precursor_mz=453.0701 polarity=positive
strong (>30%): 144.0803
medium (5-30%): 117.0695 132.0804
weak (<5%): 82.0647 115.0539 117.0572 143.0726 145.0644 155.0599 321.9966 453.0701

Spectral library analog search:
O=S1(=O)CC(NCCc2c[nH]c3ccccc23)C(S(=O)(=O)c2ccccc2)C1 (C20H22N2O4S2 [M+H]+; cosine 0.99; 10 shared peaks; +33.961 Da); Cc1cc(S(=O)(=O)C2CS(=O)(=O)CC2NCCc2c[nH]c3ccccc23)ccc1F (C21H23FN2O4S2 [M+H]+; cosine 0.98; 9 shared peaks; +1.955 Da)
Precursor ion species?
[M+H]+
Formula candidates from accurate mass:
C20H21ClN2O4S2 (-0.7 ppm), C29H9F5 (+0.8 ppm), C10H18F5N2O10P (+2.0 ppm), C22H16ClF3O5 (-2.2 ppm), C20H19Cl2FN4OS (-2.7 ppm); 201 CHNOPSFCl formulas within 5 ppm
Elemental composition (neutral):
C20H21ClN2O4S2
Label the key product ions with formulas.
144.0803 C10H10N+; 143.0726 C10H9N+; 132.0804 C9H10N+
Which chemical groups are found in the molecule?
sulfone; secondary amine; benzene ring; indole; aryl chloride
Can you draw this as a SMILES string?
O=S1(=O)CC(NCCc2c[nH]c3ccccc23)C(S(=O)(=O)c2ccc(Cl)cc2)C1
MS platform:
Orbitrap ID-X
Which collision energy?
stepped or merged NCE 20/30/60
